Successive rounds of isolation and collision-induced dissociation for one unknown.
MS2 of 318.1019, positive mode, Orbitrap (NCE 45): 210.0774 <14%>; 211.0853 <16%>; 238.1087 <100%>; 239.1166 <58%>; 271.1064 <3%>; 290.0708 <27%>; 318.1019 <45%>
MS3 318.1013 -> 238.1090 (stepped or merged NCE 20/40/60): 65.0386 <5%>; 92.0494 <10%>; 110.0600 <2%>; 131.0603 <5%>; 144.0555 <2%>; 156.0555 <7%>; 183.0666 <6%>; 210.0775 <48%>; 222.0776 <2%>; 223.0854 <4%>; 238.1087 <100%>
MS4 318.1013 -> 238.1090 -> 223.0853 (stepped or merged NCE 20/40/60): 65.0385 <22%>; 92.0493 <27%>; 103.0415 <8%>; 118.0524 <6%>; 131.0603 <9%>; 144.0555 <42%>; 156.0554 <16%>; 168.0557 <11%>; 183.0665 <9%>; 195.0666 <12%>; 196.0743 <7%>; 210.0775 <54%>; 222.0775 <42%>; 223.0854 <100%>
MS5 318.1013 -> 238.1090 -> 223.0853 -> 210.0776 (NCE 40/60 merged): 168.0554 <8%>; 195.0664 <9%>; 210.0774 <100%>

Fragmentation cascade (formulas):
C14H16N5O2S+ -(CH4O2S)-> C13H12N5+ -(CH3)-> C12H9N5+ -(CH)-> C11H8N5+
Which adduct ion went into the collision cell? [M+H]+
Best-fit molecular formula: C14H15N5O2S
Top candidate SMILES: CCn1cnc2c(Nc3ccc(S(C)(=O)=O)cc3)ncnc21
